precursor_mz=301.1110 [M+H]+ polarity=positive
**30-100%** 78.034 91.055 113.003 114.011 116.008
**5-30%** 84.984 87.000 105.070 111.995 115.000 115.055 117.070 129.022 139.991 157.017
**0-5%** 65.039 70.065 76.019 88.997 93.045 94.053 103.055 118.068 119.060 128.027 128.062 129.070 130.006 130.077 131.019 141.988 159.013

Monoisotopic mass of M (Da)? 300.1029
Which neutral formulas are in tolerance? C10H16F4N4S (+1.8 ppm), C17H17ClN2O (+2.6 ppm), C12H14F6N2 (-8.0 ppm); 40 CHNOPSFCl formulas within 10 ppm
Formula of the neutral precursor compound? C17H17ClN2O
Main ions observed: 157.017 C6H6ClN2O+; 129.022 C5H6ClN2+; 117.070 C9H9+; 115.055 C9H7+; 114.011 C5H5ClN+; 111.995 C5H3ClN+; 91.055 C7H7+; 78.034 C5H4N+
Identify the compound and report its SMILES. O=C(NC(Cc1ccccc1)C1CC1)c1ccncc1Cl
MS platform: Bruker timsTOF Pro 2
Which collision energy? 60 eV
Collision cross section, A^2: 173.2
